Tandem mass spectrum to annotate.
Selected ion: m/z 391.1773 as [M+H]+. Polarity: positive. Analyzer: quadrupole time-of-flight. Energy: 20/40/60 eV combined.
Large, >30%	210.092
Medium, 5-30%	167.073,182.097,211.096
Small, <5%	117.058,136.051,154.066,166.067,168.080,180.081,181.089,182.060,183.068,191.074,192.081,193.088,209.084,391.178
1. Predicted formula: C22H22N4O3
2. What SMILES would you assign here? CCN(C(=O)c1cc2n(n1)CCO2)C(c1cccnc1)c1ccc2c(c1)CCO2
